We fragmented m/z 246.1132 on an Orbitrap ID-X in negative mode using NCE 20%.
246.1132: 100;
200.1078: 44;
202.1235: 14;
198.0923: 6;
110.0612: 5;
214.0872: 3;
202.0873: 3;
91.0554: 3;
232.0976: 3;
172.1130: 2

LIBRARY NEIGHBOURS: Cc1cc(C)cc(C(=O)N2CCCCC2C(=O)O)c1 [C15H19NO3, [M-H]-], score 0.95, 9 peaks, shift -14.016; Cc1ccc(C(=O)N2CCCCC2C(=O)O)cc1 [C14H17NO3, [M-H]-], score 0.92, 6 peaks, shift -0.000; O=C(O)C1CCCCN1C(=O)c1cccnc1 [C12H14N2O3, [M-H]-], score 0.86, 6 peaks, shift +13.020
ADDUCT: [M-H]-
CANDIDATE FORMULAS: C12H19F2NS (-0.6 ppm), C14H17NO3 (-1.5 ppm), C9H17F4NO2 (+3.8 ppm); 7 CHNOPSFCl formulas within 5 ppm
FORMULA: C14H17NO3
FRAGMENTS: 214.0872 C13H12NO2-; 202.1235 C13H16NO-; 200.1078 C13H14NO-; 198.0923 C13H12NO-; 110.0612 C6H8NO-
SMILES: Cc1cccc(C(=O)N2CCCCC2C(=O)O)c1
NAME: 1-(3-METHYLBENZOYL)PIPERIDINE-2-CARBOXYLIC ACID
